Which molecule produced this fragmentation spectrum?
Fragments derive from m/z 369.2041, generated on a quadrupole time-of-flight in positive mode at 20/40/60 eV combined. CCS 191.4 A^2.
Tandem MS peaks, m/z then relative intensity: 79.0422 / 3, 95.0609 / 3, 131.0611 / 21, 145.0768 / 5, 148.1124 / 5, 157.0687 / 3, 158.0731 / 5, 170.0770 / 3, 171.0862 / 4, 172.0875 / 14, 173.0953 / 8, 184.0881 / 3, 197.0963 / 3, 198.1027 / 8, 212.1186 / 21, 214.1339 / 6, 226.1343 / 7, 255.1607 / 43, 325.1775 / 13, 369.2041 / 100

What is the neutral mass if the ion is [M+H]+? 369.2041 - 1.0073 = 368.1968 Da.
53 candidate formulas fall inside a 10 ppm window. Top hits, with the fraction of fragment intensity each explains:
C10H26FN10O2P +1.7 ppm, 88%
C19H24N6O2 +2.0 ppm, 96%
C14H25ClN10 +4.4 ppm, 78%
C21H30F2OS -4.7 ppm, 77%
The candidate C19H24N6O2 wins on explained fragment intensity; error +2.0 ppm, RDBE 11.
Product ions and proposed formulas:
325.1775 C17H21N6O+, loss of C2H4O
255.1607 C15H19N4+, loss of C4H6N2O2
226.1343 C14H16N3+, loss of C5H9N3O2
214.1339 C13H16N3+, loss of C6H9N3O2
212.1186 C13H14N3+, loss of C6H11N3O2
198.1027 C12H12N3+, loss of C7H13N3O2
172.0875 C10H10N3+, loss of C9H15N3O2
158.0731 C9H8N3+, loss of C10H17N3O2
145.0768 C9H9N2+, loss of C10H16N4O2
Fragments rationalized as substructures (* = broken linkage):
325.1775 *c1noc(CN2Cc3cnn(-c4ccncc4)c3CC(C)(C)C2)n1
255.1607 *CN1Cc2cnn(-c3ccncc3)c2CC(C)(C)C1
226.1343 *Cc1cnn(-c2ccncc2)c1CC(C)(C)C*
198.1027 *c1cnn(-c2ccncc2)c1CC(*)(C)C
Correct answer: COCc1noc(CN2Cc3cnn(-c4ccncc4)c3CC(C)(C)C2)n1 with formula C19H24N6O2
